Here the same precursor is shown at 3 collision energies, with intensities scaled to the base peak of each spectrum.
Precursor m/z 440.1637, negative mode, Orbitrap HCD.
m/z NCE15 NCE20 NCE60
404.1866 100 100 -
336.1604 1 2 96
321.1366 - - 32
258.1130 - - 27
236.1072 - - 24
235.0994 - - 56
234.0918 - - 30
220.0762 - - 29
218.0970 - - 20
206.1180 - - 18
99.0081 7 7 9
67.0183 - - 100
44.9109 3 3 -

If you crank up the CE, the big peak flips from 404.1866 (C25H26NO4-) to 67.0183 (C4H3O-).
1. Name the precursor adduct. [M+Cl]-
2. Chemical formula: C25H27NO4
3. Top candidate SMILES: CCCCOC(=O)C1=C(C)NC2=C(C(=O)CC(c3ccccc3)C2)C1c1ccco1
